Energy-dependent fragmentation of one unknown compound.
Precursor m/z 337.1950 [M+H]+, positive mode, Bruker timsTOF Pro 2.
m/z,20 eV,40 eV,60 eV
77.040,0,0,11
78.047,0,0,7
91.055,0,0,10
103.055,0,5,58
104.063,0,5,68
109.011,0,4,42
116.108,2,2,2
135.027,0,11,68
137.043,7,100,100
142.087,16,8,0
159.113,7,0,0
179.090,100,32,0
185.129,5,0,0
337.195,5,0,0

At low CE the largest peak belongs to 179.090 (C11H15S+); by high CE, 137.043 (C8H9S+) is largest.
Neutral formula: C18H28N2O2S
SMILES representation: CC(C)Sc1ccc(C(C)NC(=O)N2CCC(CO)CC2)cc1
